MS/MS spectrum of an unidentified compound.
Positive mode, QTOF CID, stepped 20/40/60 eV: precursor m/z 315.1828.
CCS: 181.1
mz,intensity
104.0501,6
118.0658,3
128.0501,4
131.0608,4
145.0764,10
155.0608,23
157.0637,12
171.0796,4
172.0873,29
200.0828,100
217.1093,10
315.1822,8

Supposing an [M+H]+ ion, M works out to 315.1828 - 1.0073 = 314.1755 Da.
We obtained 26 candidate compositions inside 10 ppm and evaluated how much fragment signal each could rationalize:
C8H24FN8O2P +3.6 ppm, 85%
C17H22N4O2 +4.0 ppm, 100%
C9H26N6O4S +6.0 ppm, 86%
C17H22N4O2 explains the most fragment signal, so it is taken as the formula (+4.0 ppm, 9 rings plus double bonds).
MS2 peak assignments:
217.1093 C11H13N4O+, loss of C6H10O
200.0828 C11H10N3O+, loss of C6H13NO
172.0873 C10H10N3+, loss of C7H13NO2
171.0796 C12H11O+, loss of C5H12N4O
157.0637 C11H9O+, loss of C6H14N4O
155.0608 C10H7N2+, loss of C7H16N2O2
145.0764 C9H9N2+, loss of C8H14N2O2
128.0501 C9H6N+, loss of C8H17N3O2
104.0501 C7H6N+, loss of C10H17N3O2
Fragment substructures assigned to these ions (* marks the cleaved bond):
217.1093 *NC(=O)c1cccc(Nc2cnn(C)c2)c1
200.0828 *C(=O)c1cccc(Nc2cnn(C)c2)c1
172.0873 *c1cccc(Nc2cnn(C)c2)c1
These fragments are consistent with 3-[(1-methyl-1H-pyrazol-4-yl)amino]-N-(2-methyloxan-4-yl)benzamide, C17H22N4O2 (CC1CC(NC(=O)c2cccc(Nc3cnn(C)c3)c2)CCO1).
